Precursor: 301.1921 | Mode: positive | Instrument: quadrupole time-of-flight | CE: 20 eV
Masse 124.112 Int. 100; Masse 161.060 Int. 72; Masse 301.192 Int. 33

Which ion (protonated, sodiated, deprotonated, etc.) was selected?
[M+H]+
Possible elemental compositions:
C10H26ClFN6O (+2.5 ppm), C18H24N2O2 (+3.5 ppm), C12H26F2N2O4 (-4.1 ppm), C15H28ClF3 (+5.5 ppm), C13H25ClN6 (+6.3 ppm); 19 CHNOPSFCl formulas within 10 ppm
MolecularFormula:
C18H24N2O2
Calculated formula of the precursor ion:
C18H25N2O2+
What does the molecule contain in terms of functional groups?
amide, primary amine, benzene ring
Structure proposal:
C1C(N)C12CCC(NC(=O)c1cccc3c1CCOC3)CC2
